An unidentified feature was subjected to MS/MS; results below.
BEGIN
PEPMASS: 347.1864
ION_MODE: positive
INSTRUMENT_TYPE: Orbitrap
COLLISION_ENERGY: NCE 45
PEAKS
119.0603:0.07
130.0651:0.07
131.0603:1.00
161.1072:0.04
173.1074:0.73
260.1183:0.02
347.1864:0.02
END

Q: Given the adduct [M+H]+, what is the neutral mass? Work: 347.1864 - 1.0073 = 346.1791 Da.
The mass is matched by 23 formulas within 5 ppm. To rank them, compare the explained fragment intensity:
C21H22N4O -0.7 ppm, 100%
C16H22F4N4 +3.1 ppm, 100%
C14H19FN10 +3.8 ppm, 100%
The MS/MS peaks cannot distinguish C21H22N4O from C16H22F4N4. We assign C21H22N4O (-0.7 ppm error, RDBE 13).
Top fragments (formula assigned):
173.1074 C11H13N2+, loss of C10H10N2O
161.1072 C10H13N2+, loss of C11H10N2O
131.0603 C8H7N2+, loss of C13H16N2O
130.0651 C9H8N+, loss of C12H15N3O; indolylmethyl (quinolinium)
119.0603 C7H7N2+, loss of C14H16N2O
Structural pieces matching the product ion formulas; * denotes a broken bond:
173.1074 *Cc1ccc2c(c1)ncn2C(C)C
161.1072 *c1ccc2c(c1)ncn2C(C)C
131.0603 *Cc1ccc2c(c1)ncn2*
130.0651 *Cc1c[nH]c2ccccc12
Conclusion: 2-(1H-INDOL-3-YL)-N-{[1-(PROPAN-2-YL)-1H-1,3-BENZODIAZOL-5-YL]METHYL}ACETAMIDE, C21H22N4O, c1nc2cc(CNC(=O)Cc3c[nH]c4ccccc34)ccc2n1C(C)C.
